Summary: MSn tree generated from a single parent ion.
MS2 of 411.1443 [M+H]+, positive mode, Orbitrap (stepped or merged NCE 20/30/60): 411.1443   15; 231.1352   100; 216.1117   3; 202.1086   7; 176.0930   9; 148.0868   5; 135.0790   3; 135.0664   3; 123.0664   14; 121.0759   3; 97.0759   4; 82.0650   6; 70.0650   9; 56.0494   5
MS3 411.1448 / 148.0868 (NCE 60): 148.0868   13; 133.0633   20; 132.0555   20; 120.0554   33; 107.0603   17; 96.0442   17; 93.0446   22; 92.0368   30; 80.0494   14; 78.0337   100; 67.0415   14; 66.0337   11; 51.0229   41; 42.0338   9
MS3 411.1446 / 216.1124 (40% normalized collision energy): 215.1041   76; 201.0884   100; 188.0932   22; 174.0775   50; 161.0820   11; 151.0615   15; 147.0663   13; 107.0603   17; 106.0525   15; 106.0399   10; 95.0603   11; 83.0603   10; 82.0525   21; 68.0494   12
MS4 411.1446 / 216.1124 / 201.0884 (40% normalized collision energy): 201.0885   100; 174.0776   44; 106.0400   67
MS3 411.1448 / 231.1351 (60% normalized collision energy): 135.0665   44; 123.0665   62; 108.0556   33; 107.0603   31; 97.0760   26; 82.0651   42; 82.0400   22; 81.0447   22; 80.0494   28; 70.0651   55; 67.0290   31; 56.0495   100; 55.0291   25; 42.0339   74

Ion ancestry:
C19H20ClN8O+, minus C7H6ClN5 gives C12H14N3O+, minus CH3 gives C11H11N3O+
C19H20ClN8O+, minus C8H5ClN2O gives C11H15N6+
So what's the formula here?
C19H19ClN8O
Assigned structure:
Cc1nc2cncc(N3CCN(Cc4nc5ccc(Cl)cc5c(=O)[nH]4)CC3)n2n1
